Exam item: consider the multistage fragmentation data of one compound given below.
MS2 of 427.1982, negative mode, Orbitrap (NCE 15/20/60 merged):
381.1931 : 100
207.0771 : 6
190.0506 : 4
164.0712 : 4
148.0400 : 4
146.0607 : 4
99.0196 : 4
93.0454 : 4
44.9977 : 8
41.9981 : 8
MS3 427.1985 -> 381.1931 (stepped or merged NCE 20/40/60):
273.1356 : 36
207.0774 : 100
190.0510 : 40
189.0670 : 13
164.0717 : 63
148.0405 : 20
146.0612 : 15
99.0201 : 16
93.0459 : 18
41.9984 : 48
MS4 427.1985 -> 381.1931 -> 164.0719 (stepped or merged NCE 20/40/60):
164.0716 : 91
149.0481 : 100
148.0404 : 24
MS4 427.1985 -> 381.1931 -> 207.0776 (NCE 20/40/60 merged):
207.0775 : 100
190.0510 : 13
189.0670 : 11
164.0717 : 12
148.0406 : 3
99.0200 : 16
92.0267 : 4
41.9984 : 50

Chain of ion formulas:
C22H27N4O5- -(CH2O2)-> C21H25N4O3- -(C12H15N3O)-> C9H10NO2-
C22H27N4O5- -(CH2O2)-> C21H25N4O3- -(C11H14N2)-> C10H11N2O3-
- How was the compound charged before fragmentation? [M+HCOO]-
- What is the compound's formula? C21H26N4O3
- What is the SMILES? COc1cccc(C(=O)NCC(=O)NCC2CCN(c3ccncc3)CC2)c1
